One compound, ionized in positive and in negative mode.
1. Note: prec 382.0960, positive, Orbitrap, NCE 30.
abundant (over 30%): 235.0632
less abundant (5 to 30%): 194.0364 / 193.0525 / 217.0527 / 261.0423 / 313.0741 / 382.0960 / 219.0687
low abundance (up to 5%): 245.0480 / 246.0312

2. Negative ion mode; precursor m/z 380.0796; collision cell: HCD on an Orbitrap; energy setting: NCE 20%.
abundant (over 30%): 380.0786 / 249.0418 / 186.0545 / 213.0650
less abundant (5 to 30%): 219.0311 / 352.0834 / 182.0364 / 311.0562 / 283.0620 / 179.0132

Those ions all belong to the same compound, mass 381.0887 from 382.0960 as [M+H]+, 381.0869 from 380.0796 as [M-H]-.
Question: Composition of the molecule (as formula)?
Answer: C20H16ClN3O3
Question: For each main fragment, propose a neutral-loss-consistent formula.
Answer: from the [M+H]+ precursor, 261.0423 C13H10ClN2O2+; 235.0632 C12H12ClN2O+; 217.0527 C12H10ClN2+; 194.0364 C10H9ClNO+; 193.0525 C10H10ClN2+
Question: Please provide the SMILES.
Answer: CC(=O)C1=NN(c2cccc(Cl)c2C)C2C(=O)N(c3ccccc3)C(=O)C12
